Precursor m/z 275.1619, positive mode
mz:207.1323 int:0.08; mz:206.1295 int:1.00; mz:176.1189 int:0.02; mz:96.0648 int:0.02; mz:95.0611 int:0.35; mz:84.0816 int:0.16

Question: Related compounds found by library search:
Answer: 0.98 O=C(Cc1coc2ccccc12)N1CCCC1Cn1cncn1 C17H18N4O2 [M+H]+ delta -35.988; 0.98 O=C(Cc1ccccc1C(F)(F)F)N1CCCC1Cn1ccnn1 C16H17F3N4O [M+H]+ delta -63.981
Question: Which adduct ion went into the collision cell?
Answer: [M+H]+
Question: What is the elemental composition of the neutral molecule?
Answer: C13H18N6O
Question: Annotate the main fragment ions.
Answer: 206.1295 C11H16N3O+; 95.0611 C5H7N2+; 84.0816 C5H10N+
Question: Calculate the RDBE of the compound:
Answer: 8
Question: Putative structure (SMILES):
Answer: Cn1cc(CC(=O)N2CCCC2Cn2ccnn2)cn1
Question: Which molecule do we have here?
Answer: 2-(1-methyl-1H-pyrazol-4-yl)-1-[(2S)-2-[(1H-1,2,3-triazol-1-yl)methyl]pyrrolidin-1-yl]ethan-1-one
Question: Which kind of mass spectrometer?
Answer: Bruker timsTOF Pro 2
Question: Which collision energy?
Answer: stepped 20/40/60 eV
Question: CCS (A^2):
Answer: 229.7
